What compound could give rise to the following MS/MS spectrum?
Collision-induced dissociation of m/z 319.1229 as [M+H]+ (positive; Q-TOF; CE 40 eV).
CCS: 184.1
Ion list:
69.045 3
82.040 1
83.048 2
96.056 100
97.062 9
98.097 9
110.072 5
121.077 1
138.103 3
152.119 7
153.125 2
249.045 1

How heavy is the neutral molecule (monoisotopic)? 318.1150
How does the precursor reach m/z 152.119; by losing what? C7H5NO2S
Empirical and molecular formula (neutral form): C15H18N4O2S
Present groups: aniline nitrogen, nitrile, sulfonamide, benzene ring, pyrazole
Connectivity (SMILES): CC(C)CCN(c1cn[nH]c1)S(=O)(=O)c1cccc(C#N)c1
